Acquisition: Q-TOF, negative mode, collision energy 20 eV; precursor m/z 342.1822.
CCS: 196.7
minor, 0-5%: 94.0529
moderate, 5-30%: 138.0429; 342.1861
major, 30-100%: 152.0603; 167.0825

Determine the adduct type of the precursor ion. [M-H]-
State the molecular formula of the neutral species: C19H25N3O3
Assigned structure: CCOC(=O)c1cc(NC(=O)NC(C)CCc2ccccc2)cn1C
